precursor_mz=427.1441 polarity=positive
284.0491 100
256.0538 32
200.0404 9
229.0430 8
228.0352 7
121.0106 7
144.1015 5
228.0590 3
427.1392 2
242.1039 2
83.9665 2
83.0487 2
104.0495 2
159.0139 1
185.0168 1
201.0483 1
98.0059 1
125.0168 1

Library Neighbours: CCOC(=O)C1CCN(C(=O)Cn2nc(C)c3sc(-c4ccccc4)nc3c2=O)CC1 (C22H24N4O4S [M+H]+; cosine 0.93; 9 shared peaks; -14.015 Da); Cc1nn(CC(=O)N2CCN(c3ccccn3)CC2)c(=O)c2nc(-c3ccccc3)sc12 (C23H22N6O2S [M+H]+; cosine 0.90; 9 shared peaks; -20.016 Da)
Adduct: [M+H]+
Neutral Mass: 426.1362
Formula: C21H22N4O4S
Precursor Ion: C21H23N4O4S+
Fragments: 284.0491 C14H10N3O2S+; 256.0538 C13H10N3OS+; 144.1015 C7H14NO2+
Smiles: Cc1nn(CC(=O)N2CCC3(CC2)OCCO3)c(=O)c2nc(-c3ccccc3)sc12
Instrument: Orbitrap ID-X, MSn scans merged into one pseudo-MS2
Collision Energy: stepped or merged NCE 15/20/40/60
